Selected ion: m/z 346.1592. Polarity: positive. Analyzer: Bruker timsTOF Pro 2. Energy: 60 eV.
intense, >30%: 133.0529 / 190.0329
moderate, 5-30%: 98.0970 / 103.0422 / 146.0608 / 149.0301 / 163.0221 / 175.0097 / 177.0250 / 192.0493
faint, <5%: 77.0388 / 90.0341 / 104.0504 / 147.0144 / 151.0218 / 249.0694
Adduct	[M+H]+
Formula	C18H23N3O2S
Name	2-(4-methoxyphenyl)-N-methyl-N-(3-methylpiperidin-4-yl)-1,3-thiazole-5-carboxamide
Smiles	COc1ccc(-c2ncc(C(=O)N(C)C3CCNCC3C)s2)cc1
